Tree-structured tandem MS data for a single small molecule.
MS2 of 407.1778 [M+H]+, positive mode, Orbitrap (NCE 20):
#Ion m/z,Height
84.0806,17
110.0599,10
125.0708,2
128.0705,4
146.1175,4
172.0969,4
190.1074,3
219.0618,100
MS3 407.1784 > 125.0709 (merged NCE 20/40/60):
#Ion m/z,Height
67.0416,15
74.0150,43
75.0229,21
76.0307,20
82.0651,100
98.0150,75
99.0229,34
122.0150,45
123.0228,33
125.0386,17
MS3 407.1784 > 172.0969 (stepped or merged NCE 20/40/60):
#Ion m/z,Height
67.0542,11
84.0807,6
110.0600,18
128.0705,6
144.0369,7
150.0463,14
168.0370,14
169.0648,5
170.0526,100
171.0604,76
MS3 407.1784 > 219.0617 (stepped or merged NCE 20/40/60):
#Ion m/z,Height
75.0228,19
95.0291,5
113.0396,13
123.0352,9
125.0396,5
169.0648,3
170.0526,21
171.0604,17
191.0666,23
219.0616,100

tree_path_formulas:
C21H25F2N2O4+ -(C15H16F2O3)-> C6H9N2O+
C21H25F2N2O4+ -(C13H11F2NO)-> C8H14NO3+
C21H25F2N2O4+ -(C8H16N2O3)-> C13H9F2O+
Formula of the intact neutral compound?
C21H24F2N2O4
Annotation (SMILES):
O=C(NCc1ccc(Oc2ccccc2F)c(F)c1)N1CCC(OCCO)CC1
